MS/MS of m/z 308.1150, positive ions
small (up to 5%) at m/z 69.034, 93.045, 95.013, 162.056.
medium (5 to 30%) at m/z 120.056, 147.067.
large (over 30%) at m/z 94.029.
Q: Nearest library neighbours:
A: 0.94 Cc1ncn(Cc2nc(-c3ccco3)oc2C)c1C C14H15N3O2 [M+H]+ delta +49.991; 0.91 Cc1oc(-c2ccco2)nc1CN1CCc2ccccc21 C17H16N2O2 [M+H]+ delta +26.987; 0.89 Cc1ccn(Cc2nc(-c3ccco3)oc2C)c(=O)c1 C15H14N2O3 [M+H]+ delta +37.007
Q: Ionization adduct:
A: [M+H]+
Q: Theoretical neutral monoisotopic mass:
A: 307.1069
Q: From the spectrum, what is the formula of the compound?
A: C16H13N5O2
Q: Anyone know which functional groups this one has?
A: furan; imidazole
Q: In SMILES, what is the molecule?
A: Cc1oc(-c2ccco2)nc1Cn1ccnc1-c1cnccn1
Q: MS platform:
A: Bruker timsTOF Pro 2
Q: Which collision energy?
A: 60 eV
Q: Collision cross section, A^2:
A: 170.6
